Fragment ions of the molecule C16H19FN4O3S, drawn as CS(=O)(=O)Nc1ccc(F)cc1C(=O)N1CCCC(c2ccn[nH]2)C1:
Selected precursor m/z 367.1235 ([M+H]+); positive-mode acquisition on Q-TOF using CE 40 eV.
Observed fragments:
95.0608 40;
122.0408 41;
123.0489 166;
123.0927 61;
134.0845 58;
135.0930 48;
137.0282 148;
138.0355 62;
150.0364 71;
150.1036 564;
151.0438 138;
152.0516 151;
152.1190 1000;
165.0473 71;
167.0387 90;
167.9930 49;
216.0136 747;
270.1282 53;
271.1351 50;
287.1313 295
